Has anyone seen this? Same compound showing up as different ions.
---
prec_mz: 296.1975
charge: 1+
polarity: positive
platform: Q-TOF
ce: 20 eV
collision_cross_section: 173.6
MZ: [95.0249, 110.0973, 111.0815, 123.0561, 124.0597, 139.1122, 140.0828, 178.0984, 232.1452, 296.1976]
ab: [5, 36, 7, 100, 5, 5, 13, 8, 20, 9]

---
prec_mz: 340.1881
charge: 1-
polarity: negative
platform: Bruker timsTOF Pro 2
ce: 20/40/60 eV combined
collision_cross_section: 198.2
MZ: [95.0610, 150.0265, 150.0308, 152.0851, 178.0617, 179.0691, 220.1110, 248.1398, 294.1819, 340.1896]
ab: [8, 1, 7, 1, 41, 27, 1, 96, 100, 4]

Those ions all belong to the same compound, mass 295.1902 from 296.1975 as [M+H]+; 295.1899 from 340.1881 as [M+HCOO]-.
Formula	C15H25N3O3
Fragments	from the [M+HCOO]- precursor, 294.1819 C15H24N3O3-; 248.1398 C13H18N3O2-; 178.0617 C8H8N3O2-; 150.0308 C6H4N3O2-; 95.0610 C5H7N2-
Smiles	CCOC1CC(O)(CNC(=O)c2cnn(CC)c2)C1(C)C
